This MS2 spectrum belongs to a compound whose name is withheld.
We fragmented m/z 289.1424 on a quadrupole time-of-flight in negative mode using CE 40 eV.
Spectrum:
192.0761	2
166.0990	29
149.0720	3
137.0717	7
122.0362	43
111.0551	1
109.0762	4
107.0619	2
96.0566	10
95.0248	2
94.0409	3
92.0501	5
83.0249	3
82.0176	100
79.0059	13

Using [M-H]-, the arithmetic 289.1424 + 1.0073 gives 290.1497 Da for M.
Taking C13H18N6O2 from the 22 candidates at 10 ppm (+1.9 ppm error, RDBE 8).
Proposed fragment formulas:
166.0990 C8H12N3O-, loss of C5H5N3O
137.0717 C7H9N2O-, loss of C6H8N4O
122.0362 C5H4N3O-, loss of C8H13N3O
109.0762 C6H9N2-, loss of C7H8N4O2
96.0566 C4H6N3-, loss of C9H11N3O2
92.0501 C6H6N-, loss of C7H11N5O2
79.0059 C4HNO-, loss of C9H16N5O
Fragment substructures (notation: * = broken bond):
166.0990 *NC1CCCC1Oc1cn[nH]c1
137.0717 *CCCC(*)Oc1cn[nH]c1
122.0362 *C(=O)Cc1cnnn1C
96.0566 *Cc1cnnn1C
Solution: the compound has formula C13H18N6O2 and SMILES Cn1nncc1CC(=O)NC1CCCC1Oc1cn[nH]c1.
